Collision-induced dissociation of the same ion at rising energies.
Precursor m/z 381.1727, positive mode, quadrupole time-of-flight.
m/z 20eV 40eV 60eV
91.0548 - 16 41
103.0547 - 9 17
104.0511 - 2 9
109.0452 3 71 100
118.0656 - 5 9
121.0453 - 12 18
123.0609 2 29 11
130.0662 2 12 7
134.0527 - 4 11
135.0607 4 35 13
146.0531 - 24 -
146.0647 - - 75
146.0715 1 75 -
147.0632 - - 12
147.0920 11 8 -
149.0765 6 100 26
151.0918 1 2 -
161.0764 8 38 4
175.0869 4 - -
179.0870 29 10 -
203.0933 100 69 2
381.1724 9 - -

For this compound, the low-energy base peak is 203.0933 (C10H11N4O+) and the high-energy base peak is 109.0452 (C7H6F+).
ADDUCT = [M+H]+
FORMULA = C21H21FN4O2
SMILES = O=C(Cn1cc(-c2ccccc2)nn1)NC1(c2cccc(F)c2)CCOCC1
